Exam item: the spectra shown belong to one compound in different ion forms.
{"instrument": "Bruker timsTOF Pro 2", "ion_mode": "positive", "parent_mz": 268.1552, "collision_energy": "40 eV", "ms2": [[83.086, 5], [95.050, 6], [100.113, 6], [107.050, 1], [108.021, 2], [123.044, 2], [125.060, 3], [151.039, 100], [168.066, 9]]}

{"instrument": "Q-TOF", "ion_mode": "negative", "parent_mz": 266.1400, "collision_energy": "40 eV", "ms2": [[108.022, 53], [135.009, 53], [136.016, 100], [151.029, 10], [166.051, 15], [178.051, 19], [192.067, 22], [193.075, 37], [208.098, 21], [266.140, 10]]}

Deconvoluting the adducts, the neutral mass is 267.1479 from 268.1552 as [M+H]+; 267.1473 from 266.1400 as [M-H]-.
{"formula": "C14H21NO4", "fragments": "from the [M+H]+ precursor, 168.066 C8H10NO3+; 151.039 C8H7O3+; 100.113 C6H14N+; 95.050 C6H7O+; 83.086 C6H11+", "smiles": "COc1ccc(C(=O)NC(C)(C)C(C)(C)O)c(O)c1", "name": "2-hydroxy-N-(3-hydroxy-2,3-dimethylbutan-2-yl)-4-methoxybenzamide"}
